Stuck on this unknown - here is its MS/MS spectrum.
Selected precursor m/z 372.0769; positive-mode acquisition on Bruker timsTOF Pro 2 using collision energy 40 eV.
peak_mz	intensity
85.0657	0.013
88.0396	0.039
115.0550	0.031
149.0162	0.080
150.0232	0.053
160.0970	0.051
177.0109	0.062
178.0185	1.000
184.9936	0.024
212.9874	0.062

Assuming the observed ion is [M+H]+, M is 372.0769 - 1.0073 = 371.0696 Da.
10 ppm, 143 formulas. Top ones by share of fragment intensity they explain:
C15H11FN7O2P +0.1 ppm, 100%
C17H19Cl2NO4 +1.4 ppm, 100%
C16H13N5O4S +2.2 ppm, 100%
Spectrum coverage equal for C17H19Cl2NO4 and C16H13N5O4S. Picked C17H19Cl2NO4, +1.4 ppm, RDBE 8.
Major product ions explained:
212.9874 C10H7Cl2O+, loss of C7H13NO3
177.0109 C10H6ClO+, loss of C7H14ClNO3
160.0970 C7H14NO3+, loss of C10H6Cl2O
150.0232 C9H7Cl+, loss of C8H13ClNO4
149.0162 C9H6Cl+, loss of C8H14ClNO4
Bond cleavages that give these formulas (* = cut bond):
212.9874 *C(=O)C1CC1c1ccc(Cl)cc1Cl
160.0970 *N(CC(=O)O)C1CCOCC1
Solution: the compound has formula C17H19Cl2NO4 and SMILES O=C(O)CN(C(=O)C1CC1c1ccc(Cl)cc1Cl)C1CCOCC1.
